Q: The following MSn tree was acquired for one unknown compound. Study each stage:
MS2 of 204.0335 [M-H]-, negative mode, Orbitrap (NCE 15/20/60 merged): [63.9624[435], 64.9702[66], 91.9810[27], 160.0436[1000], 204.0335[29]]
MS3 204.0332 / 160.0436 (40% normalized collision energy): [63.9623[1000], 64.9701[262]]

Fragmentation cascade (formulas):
C7H10NO4S-, minus CO2 gives C6H10NO2S-
Empirical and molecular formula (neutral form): C7H11NO4S. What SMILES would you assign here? O=C(O)C1C2CCCN(C2)S1(=O)=O.
